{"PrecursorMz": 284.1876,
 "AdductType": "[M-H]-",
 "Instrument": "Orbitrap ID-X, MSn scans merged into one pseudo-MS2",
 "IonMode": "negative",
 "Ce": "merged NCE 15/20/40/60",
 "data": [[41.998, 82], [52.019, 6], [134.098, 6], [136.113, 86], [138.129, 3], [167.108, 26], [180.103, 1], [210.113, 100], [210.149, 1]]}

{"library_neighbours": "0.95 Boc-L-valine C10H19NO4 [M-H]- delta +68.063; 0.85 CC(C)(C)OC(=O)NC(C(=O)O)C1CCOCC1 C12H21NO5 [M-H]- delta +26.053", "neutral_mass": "285.1940", "formula": "C15H27NO4", "fragments": "210.113 C11H16NO3-, 136.113 C9H14N-, 41.998 CNO-", "diagnostic_ions": "41.998 = cyanate", "smiles": "CC(C)(C)OC(=O)NC(CCC1CCCCC1)C(=O)O"}
